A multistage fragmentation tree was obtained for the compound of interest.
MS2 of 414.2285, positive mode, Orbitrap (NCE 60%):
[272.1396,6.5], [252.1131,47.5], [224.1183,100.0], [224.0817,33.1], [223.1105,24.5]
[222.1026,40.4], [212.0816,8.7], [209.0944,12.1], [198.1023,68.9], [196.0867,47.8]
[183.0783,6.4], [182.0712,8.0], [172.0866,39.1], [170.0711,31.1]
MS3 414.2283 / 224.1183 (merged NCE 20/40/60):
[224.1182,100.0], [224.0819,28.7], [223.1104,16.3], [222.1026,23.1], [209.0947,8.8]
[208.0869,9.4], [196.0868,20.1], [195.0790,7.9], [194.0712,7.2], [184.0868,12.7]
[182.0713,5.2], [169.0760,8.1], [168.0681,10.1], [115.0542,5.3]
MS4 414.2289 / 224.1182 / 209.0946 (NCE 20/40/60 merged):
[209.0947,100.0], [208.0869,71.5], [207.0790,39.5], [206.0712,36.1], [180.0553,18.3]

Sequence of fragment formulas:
C25H28N5O+, minus C11H14N2O gives C14H14N3+, minus CH3 gives C13H11N3+
{"adduct": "[M+H]+", "formula": "C25H27N5O", "name": "2-[3-(4-PHENYLPIPERAZINE-1-CARBONYL)PHENYL]-3-(PYRROLIDIN-1-YL)PYRAZINE", "smiles": "O=C(c1cccc(-c2nccnc2N2CCCC2)c1)N1CCN(c2ccccc2)CC1"}
